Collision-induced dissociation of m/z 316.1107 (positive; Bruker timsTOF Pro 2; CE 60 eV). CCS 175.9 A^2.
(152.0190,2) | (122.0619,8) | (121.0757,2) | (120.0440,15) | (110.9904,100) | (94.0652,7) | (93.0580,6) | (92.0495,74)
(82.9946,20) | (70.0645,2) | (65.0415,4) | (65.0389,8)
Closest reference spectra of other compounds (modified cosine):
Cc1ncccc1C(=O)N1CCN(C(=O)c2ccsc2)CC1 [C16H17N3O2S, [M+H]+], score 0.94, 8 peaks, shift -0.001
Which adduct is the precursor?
[M+H]+
State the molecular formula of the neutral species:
C16H17N3O2S
Main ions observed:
110.9904 C5H3OS+, 92.0495 C6H6N+, 82.9946 C4H3S+
Proposed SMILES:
Cc1ccc(C(=O)N2CCN(C(=O)c3ccsc3)CC2)cn1
